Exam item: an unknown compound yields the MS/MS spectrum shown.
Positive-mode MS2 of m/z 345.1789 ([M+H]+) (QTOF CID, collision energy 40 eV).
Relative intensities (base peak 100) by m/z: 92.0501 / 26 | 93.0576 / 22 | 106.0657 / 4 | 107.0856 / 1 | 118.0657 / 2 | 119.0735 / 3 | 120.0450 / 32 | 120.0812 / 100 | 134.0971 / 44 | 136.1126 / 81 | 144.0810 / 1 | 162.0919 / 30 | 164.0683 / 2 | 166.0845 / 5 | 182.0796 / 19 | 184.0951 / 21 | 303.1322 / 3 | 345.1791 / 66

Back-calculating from [M+H]+, 345.1789 - 1.0073 yields a neutral mass of 344.1716 Da.
Formula: C17H23F3N2O2, +1.3 ppm, RDBE 6 (one of 51 candidates at 10 ppm).
Can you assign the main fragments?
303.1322 C14H18F3N2O2+, loss of propene (C3H6)
184.0951 C7H13F3NO+, loss of C10H11NO
182.0796 C7H11F3NO+, loss of C10H13NO
166.0845 C7H11F3N+, loss of C10H13NO2
162.0919 C10H12NO+, loss of C7H12F3NO
136.1126 C9H14N+, loss of C8H10F3NO2
120.0812 C8H10N+, loss of C9H14F3NO2
106.0657 C7H8N+, loss of C10H16F3NO2
93.0576 C6H7N+, loss of C11H17F3NO2
Note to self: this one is CC(C)C(C(=O)N1CCC(CO)(C(F)(F)F)CC1)c1cccnc1, C17H23F3N2O2.
